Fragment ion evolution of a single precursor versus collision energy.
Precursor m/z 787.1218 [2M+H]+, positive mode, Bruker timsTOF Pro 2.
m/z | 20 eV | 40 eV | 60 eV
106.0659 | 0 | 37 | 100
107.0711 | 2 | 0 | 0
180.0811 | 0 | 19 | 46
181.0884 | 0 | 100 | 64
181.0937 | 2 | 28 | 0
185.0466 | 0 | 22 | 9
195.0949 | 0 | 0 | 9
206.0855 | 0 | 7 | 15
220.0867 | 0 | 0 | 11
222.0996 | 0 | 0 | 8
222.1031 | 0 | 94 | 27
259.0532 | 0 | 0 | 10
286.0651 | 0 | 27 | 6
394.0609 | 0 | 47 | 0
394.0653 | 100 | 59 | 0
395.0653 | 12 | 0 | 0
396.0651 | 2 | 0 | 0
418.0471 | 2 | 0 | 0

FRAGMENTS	106.0659 C7H8N+
FORMULA	C15H15N5O4S2
SMILES	CS(=O)(=O)Cc1ccccc1NS(=O)(=O)c1cccc(-n2cnnn2)c1
NAME	N-[2-(methanesulfonylmethyl)phenyl]-3-(1H-1,2,3,4-tetrazol-1-yl)benzene-1-sulfonamide
